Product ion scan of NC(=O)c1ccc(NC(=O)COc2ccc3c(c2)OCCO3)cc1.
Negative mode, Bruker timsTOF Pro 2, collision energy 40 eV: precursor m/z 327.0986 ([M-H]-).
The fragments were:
strong (>30%): 123.0090
medium (5-30%): 95.0140 121.0285 151.0405 175.0514 241.0607
weak (<5%): 92.0513 93.0350 132.0454 135.0570 136.0420 213.0658
CCS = 185.4
